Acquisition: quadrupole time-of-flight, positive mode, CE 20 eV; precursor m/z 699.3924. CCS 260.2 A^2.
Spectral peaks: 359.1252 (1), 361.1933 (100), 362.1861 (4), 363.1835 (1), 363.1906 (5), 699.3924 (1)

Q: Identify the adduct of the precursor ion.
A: [2M+Na]+
Q: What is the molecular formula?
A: C18H30N2O2S
Q: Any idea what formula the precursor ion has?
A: C36H60N4NaO4S2+
